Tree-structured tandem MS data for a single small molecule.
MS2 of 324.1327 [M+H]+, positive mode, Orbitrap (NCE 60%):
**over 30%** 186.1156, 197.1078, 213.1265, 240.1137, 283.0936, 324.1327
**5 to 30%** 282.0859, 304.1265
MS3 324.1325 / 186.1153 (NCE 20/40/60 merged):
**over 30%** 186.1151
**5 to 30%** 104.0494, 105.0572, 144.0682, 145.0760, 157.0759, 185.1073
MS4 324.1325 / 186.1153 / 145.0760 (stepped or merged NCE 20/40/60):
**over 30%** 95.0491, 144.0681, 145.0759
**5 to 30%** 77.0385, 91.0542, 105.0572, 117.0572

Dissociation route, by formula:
C16H17F3N3O+, minus C4H3F3NO gives C12H14N2+, minus C3H5 gives C9H9N2+
Q: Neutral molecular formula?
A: C16H16F3N3O
Q: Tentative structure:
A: O=C(CC(F)(F)F)Nc1cccc(-c2cn3c(n2)CCCC3)c1
Q: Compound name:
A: 3,3,3-trifluoro-N-(3-{5H,6H,7H,8H-imidazo[1,2-a]pyridin-2-yl}phenyl)propanamide
